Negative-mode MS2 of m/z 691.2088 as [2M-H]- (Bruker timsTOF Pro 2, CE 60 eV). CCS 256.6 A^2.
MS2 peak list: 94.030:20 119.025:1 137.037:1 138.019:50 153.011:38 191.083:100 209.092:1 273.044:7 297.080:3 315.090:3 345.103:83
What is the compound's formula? C18H19ClN2O3
Fragment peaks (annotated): 191.083 C10H11N2O2-; 153.011 C8H6ClO-; 94.030 C5H4NO-
What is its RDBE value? 10
Identify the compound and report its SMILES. CC1(C)COC(c2cccc(Cl)c2)CN1C(=O)c1cc(O)ccn1
